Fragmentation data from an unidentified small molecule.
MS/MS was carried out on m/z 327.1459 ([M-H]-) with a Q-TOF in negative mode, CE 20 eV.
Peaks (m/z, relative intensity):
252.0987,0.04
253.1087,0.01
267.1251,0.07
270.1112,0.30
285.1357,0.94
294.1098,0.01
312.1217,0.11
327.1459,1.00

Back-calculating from [M-H]-, 327.1459 + 1.0073 yields a neutral mass of 328.1532 Da.
Mass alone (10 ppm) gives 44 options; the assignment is C17H20N4O3, error -1.1 ppm, RDBE 10.
Fragments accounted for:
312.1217 C16H16N4O3-, loss of a methyl radical (CH3)
285.1357 C15H17N4O2-, loss of ketene (C2H2O)
267.1251 C15H15N4O-, loss of C2H4O2
Structural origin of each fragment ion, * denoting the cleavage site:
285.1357 *Nc1ccc(OC)cc1NC(=O)c1ccc(N(C)C)nc1
Candidate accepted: c1cc(C(=O)Nc2cc(OC)ccc2NC(C)=O)cnc1N(C)C, C17H20N4O3.
